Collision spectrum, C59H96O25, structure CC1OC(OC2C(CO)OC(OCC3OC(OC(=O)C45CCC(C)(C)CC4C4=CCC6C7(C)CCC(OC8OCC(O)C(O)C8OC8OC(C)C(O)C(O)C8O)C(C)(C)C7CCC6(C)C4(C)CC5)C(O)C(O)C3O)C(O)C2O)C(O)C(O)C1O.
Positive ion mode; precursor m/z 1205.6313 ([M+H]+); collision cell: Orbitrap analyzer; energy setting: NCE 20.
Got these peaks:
{129.055, 1.00} [C6H9O3+]
{85.029, 0.61} [C4H5O2+]
{279.108, 0.61} [C11H19O8+]
